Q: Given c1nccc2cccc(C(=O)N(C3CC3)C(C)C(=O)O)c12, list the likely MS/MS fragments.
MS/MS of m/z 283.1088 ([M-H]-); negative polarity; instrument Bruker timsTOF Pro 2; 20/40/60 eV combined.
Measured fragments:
```
283.1102/40 C16H15N2O3-
239.1211/28
237.1029/19 C15H13N2O-
211.1236/37 C14H15N2-
211.0851/5
196.0644/6 C12H8N2O-
195.0548/3 C12H7N2O-
181.0762/3 C12H9N2-
170.0603/16
168.0814/26
166.0657/6
156.0816/9
154.0657/3
142.0669/19
130.0655/5 C9H8N-
128.0506/100 C9H6N-
102.0344/2
```
Collision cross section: 168.4
